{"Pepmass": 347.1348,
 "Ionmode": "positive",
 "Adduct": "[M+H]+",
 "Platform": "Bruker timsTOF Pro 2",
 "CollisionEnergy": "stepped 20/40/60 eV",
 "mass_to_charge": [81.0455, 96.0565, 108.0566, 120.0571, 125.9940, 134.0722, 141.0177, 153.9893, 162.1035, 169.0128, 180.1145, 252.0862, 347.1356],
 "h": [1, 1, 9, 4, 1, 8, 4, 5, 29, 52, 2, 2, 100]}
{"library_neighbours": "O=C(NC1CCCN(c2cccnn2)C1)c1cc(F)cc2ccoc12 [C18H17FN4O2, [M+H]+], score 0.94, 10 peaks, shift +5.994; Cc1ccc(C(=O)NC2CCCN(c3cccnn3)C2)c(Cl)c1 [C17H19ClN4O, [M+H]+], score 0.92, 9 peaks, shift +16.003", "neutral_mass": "346.1264", "candidate_formulas": "C15H26Cl2F2O2 (-0.8 ppm), C17H19FN4OS (+3.4 ppm), C11H24ClFN4O3S (+9.7 ppm); 76 CHNOPSFCl formulas within 10 ppm", "formula": "C17H19FN4OS", "fragments": "169.0128 C8H6FOS+; 141.0177 C7H6FS+", "smiles": "CSc1cccc(F)c1C(=O)NC1CCCN(c2cccnn2)C1"}
